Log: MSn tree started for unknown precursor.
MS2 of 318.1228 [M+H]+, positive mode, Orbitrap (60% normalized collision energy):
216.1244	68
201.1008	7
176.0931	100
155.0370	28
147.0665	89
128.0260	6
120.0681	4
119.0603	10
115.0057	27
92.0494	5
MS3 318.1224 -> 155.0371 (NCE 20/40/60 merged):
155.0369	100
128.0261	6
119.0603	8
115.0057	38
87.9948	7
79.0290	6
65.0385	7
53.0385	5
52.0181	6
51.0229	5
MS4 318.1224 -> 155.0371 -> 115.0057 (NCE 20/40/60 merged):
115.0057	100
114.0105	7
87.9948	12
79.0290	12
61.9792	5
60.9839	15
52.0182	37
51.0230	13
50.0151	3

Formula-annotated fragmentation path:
C14H17ClN7+ -(C7H9N5)-> C7H8ClN2+ -(C3H4)-> C4H4ClN2+
{"formula": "C14H16ClN7", "smiles": "Cc1nc(N2CC(Cn3cc(Cl)cn3)C2)c2cnn(C)c2n1"}
